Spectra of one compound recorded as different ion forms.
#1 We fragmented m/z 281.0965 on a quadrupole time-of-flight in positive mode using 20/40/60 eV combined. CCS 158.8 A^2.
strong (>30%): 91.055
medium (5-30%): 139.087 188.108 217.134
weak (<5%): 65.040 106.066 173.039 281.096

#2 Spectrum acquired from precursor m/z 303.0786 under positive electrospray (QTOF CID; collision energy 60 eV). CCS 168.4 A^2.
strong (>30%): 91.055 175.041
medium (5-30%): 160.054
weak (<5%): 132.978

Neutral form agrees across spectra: 280.0892 from 281.0965 as [M+H]+, 280.0894 from 303.0786 as [M+Na]+.
FORMULA	C13H16N2O3S
FRAGMENTS	from the [M+H]+ precursor, 91.055 C7H7+
NAME	1-phenyl-N-[5-(propan-2-yl)-1,2-oxazol-3-yl]methanesulfonamide
SMILES	CC(C)c1cc(NS(=O)(=O)Cc2ccccc2)no1
